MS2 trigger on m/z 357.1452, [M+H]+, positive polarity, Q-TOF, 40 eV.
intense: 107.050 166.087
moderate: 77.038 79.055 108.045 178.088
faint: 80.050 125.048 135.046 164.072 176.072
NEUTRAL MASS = 356.1372
PRECURSOR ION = C19H21N2O5+
FORMULA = C19H20N2O5
RDBE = 11
SMILES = O=C(COc1ccccc1)NCC(=O)Nc1ccc2c(c1)OCCCO2
